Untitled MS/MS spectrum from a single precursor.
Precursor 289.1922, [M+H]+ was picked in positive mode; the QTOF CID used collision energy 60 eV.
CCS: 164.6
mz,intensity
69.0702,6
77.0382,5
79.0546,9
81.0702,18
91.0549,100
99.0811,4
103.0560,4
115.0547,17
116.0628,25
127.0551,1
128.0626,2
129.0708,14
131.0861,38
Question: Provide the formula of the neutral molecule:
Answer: C17H24N2O2
Question: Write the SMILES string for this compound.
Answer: CC(NC(=O)NC1(C)Cc2ccccc2C1)C1CCOC1
